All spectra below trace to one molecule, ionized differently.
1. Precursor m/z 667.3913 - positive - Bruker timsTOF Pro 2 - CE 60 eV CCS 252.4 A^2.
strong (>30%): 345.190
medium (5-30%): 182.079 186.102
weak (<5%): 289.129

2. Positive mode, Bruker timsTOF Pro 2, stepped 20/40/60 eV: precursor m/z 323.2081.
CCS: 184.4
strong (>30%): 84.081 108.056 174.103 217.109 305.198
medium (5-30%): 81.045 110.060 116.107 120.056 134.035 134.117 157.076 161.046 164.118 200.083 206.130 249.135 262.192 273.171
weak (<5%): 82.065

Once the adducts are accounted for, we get 322.2010 from 667.3913 as [2M+Na]+; 322.2008 from 323.2081 as [M+H]+.
Formula	C16H26N4O3
Fragments	from the [2M+Na]+ precursor, 345.190 C16H26N4NaO3+; 182.079 C7H13NNaO3+
Smiles	N(CC(C)(O)CCOC)C(=O)Nc1cc(C#N)cn1C(C)(C)C
